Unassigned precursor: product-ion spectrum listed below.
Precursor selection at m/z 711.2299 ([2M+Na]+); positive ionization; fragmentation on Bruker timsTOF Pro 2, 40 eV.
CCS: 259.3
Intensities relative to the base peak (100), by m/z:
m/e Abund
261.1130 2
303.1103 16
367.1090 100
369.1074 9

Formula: C18H20N2O3S
Name: N1-(2-methanesulfinyl-1-phenylethyl)-N3-methylbenzene-1,3-dicarboxamide
Smiles: CNC(=O)c1cccc(C(=O)NC(CS(C)=O)c2ccccc2)c1
